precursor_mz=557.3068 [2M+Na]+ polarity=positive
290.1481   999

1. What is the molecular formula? C13H21N3O3
2. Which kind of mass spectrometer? Bruker timsTOF Pro 2
3. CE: 40 eV
4. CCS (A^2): 251.1
